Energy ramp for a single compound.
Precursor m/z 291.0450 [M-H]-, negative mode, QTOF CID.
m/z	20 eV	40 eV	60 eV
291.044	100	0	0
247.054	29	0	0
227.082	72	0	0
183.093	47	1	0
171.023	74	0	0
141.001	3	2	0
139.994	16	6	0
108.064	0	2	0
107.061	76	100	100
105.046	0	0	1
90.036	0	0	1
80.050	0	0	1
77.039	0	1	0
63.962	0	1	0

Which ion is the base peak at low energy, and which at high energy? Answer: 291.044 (C13H11N2O4S-) and 107.061 (C6H7N2-), respectively.
1. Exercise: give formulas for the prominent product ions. 247.054 C12H11N2O2S-, 171.023 C6H7N2O2S-, 139.994 C6H4O2S-, 107.061 C6H7N2-
2. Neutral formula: C13H12N2O4S
3. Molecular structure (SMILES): Cc1cccnc1NS(=O)(=O)c1cccc(C(=O)O)c1
4. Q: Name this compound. 3-[(3-methylpyridin-2-yl)sulfamoyl]benzoic acid
